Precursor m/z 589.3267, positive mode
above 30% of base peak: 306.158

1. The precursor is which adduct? [2M+Na]+
2. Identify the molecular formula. C17H21N3O
3. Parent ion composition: C34H42N6NaO2+
4. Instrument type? Bruker timsTOF Pro 2
5. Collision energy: 40 eV
6. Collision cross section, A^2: 257.3
